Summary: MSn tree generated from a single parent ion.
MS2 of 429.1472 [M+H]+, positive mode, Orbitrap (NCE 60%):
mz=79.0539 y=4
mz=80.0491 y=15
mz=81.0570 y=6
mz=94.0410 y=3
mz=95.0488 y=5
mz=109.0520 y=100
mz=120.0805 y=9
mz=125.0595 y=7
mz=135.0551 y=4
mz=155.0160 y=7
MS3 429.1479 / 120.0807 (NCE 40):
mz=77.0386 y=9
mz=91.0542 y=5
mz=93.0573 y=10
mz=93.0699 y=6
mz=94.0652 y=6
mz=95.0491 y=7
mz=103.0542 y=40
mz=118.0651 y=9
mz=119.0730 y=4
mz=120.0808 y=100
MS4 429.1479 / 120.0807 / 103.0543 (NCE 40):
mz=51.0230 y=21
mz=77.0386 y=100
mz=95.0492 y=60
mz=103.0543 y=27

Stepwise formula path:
C22H25N2O5S+, minus C14H15NO5S gives C8H10N+, minus H3N gives C8H7+
Question: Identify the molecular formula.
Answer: C22H24N2O5S
Question: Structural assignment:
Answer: COc1ccc(OC)c(S(=O)(=O)NCC(c2ccco2)N2CCc3ccccc32)c1
